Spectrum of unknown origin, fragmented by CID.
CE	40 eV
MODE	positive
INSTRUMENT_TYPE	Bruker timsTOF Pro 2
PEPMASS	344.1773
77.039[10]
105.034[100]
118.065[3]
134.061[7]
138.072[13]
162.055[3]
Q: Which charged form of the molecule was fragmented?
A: [M+H]+
Q: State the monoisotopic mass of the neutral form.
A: 343.1696
Q: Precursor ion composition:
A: C19H23FN3O2+
Q: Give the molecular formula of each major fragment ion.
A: 138.072 C8H9FN+, 105.034 C7H5O+, 77.039 C6H5+
Q: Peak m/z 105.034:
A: C7H5O+
Q: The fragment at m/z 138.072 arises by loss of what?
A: C11H14N2O2
Q: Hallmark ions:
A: 105.034 = benzoyl; 77.039 = phenyl
Q: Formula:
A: C19H22FN3O2
Q: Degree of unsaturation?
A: 10
Q: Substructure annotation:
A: amide, tertiary amine, benzene ring, aryl fluoride
Q: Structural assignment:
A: CN(C)C(CNC(=O)CNC(=O)c1ccccc1)c1cccc(F)c1
Q: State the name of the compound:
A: N-[2-(dimethylamino)-2-(3-fluorophenyl)ethyl]-2-(phenylformamido)acetamide
